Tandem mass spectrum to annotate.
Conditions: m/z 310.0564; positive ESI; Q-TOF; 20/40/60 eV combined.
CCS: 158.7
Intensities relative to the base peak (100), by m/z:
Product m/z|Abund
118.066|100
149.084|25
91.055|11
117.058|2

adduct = [M+H]+
neutral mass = 309.0493
fragments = 149.084 C9H11NO+, 118.066 C8H8N+, 91.055 C7H7+
diagnostic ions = 91.055 = benzyl/tropylium
formula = C14H15NO3S2
rdbe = 8
smiles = Cc1ccc(S(=O)(=O)N2c3ccccc3CC2CO)s1
